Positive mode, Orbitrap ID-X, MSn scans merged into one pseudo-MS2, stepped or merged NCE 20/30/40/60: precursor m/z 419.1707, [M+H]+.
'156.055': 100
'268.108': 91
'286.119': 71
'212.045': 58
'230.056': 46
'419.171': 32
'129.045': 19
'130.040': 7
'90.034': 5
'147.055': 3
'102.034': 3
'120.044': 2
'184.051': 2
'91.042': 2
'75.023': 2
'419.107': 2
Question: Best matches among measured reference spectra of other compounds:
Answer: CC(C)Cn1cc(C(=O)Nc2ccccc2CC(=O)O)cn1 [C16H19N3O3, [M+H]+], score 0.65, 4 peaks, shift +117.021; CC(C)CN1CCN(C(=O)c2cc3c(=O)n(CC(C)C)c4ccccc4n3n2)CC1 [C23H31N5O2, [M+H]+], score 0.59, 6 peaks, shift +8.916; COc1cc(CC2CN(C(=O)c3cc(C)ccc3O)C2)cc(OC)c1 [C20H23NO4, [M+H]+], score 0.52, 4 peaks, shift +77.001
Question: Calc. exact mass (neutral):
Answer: 418.1641
Question: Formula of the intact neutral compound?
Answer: C23H22N4O4
Question: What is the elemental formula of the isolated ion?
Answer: C23H23N4O4+
Question: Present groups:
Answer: amide, benzene ring, pyrazole
Question: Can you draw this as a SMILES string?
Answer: CC(C)Cn1c(=O)c2cc(C(=O)Nc3ccc4c(c3)OCCO4)nn2c2ccccc21
Question: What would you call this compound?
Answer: N-(2,3-DIHYDRO-1,4-BENZODIOXIN-6-YL)-5-(2-METHYLPROPYL)-4-OXO-4H,5H-PYRAZOLO[1,5-A]QUINOXALINE-2-CARBOXAMIDE
